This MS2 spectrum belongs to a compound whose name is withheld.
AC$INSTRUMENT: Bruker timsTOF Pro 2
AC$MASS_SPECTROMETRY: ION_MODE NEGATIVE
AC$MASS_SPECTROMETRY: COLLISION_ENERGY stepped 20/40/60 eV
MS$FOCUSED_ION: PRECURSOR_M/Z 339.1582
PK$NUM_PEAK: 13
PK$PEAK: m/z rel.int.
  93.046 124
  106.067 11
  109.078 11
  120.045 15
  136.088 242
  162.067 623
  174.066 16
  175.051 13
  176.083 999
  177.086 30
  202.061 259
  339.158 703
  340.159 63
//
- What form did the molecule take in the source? [M-H]-
- Best-fit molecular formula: C17H20N6O2
- Proposed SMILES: Cc1nc2cc(=O)[nH]n2c(C)c1CC(=O)NC1CC(c2ncc[nH]2)C1
- Which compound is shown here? 2-{5,7-dimethyl-2-oxo-1H,2H-pyrazolo[1,5-a]pyrimidin-6-yl}-N-[3-(1H-imidazol-2-yl)cyclobutyl]acetamide
